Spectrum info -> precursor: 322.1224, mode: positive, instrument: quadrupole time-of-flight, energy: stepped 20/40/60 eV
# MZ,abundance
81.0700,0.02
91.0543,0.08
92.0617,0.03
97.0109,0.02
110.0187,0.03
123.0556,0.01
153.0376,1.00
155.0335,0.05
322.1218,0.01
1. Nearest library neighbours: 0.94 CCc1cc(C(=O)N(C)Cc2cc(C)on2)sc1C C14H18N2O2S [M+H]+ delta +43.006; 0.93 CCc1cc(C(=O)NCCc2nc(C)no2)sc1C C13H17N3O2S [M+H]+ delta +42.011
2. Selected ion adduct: [M+H]+
3. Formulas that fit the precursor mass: C15H19N3O3S (+1.3 ppm), C12H20FN3O4S (-2.3 ppm), C11H19N3O8 (-6.5 ppm); 50 CHNOPSFCl formulas within 10 ppm
4. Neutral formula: C15H19N3O3S
5. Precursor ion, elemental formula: C15H20N3O3S+
6. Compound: 4-ethyl-5-methyl-N-[4-(1,2,4-oxadiazol-3-yl)oxan-4-yl]thiophene-2-carboxamide
7. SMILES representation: CCc1cc(C(=O)NC2(c3ncon3)CCOCC2)sc1C
